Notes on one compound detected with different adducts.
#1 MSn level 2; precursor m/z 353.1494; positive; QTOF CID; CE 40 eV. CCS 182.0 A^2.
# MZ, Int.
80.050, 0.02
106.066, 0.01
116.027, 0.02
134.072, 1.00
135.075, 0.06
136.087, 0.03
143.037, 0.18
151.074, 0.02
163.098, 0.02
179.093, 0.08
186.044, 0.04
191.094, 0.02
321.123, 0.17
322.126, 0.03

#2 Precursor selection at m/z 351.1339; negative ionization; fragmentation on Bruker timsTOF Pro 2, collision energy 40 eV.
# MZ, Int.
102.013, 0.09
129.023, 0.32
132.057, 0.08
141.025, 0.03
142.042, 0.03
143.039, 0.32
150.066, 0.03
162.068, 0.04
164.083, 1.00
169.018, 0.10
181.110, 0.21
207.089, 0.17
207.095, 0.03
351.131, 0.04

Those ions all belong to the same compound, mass 352.1421 from 353.1494 as [M+H]+; 352.1412 from 351.1339 as [M-H]-.
{"formula": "C15H21ClN6O2", "fragments": "from the [M-H]- precursor, 207.089 C9H11N4O2-; 181.110 C8H13N4O-; 164.083 C8H10N3O-; 143.039 C6H8ClN2-; 129.023 C5H6ClN2-", "smiles": "COCc1nc2n(n1)CC(NC(=O)Cn1nc(C)c(Cl)c1C)CC2"}
